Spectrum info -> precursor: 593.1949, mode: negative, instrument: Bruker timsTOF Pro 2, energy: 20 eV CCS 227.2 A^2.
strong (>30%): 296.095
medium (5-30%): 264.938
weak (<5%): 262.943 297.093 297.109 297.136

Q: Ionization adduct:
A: [2M-H]-
Q: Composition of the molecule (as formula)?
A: C14H16FNO5
Q: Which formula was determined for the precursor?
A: C28H31F2N2O10-
